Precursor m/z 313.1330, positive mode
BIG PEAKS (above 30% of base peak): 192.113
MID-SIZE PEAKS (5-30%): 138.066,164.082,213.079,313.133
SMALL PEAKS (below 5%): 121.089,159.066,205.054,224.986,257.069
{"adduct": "[M+H]+", "candidate_formulas": "C13H26ClO4P (0.0 ppm), C13H20N4O3S (+0.4 ppm), C14H13FN8 (+3.2 ppm), C10H18F6N2O2 (-4.9 ppm); 20 CHNOPSFCl formulas within 5 ppm", "formula": "C13H20N4O3S", "smiles": "COc1nccnc1N1CCCC(NS(=O)(=O)C2CC2)C1", "name": "N-[1-(3-methoxypyrazin-2-yl)piperidin-3-yl]cyclopropanesulfonamide", "instrument": "Orbitrap ID-X", "collision_energy": "30% (normalized)"}
